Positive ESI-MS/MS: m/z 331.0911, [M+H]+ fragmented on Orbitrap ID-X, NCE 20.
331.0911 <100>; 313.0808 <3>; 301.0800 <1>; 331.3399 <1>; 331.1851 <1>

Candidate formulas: C17H15FN2O2S (0.0 ppm), C18H19O2PS (-1.6 ppm), C15H17F2O4P (+1.7 ppm), C16H14N2O6 (-4.1 ppm); 40 CHNOPSFCl formulas within 5 ppm. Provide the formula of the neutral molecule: C17H15FN2O2S. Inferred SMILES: O=c1[nH]c(C2CCOCC2)nc2cc(-c3ccc(F)cc3)sc12.
